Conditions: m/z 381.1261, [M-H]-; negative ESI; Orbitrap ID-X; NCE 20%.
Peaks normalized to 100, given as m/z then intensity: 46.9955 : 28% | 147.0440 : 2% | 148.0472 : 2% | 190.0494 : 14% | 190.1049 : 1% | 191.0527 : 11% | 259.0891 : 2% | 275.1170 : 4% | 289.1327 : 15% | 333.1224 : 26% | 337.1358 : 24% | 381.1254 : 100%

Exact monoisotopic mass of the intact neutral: 382.1351. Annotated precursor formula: C21H21N2O3S-. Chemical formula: C21H22N2O3S. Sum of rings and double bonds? 12. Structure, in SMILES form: CSCCC(NC(=O)c1ccc2ccn(Cc3ccccc3)c2c1)C(=O)O.
